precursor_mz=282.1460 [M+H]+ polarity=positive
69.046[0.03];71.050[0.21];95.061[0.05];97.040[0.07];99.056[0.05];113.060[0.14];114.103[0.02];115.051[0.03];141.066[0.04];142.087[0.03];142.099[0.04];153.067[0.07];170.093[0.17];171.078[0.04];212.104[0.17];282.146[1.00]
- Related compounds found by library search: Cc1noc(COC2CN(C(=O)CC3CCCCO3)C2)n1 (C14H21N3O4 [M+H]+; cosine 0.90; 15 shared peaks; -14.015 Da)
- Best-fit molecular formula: C13H19N3O4
- Major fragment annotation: 212.104 C9H14N3O3+, 170.093 C7H12N3O2+, 153.067 C7H9N2O2+, 113.060 C6H9O2+, 99.056 C4H7N2O+, 97.040 C4H5N2O+, 95.061 C5H7N2+, 71.050 C4H7O+
- Compound: 1-{3-[(3-methyl-1,2,4-oxadiazol-5-yl)methoxy]azetidin-1-yl}-2-(oxolan-2-yl)ethan-1-one
- Can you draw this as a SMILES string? Cc1noc(COC2CN(C(=O)CC3CCCO3)C2)n1
- Instrument: Bruker timsTOF Pro 2
- Which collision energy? stepped 20/40/60 eV
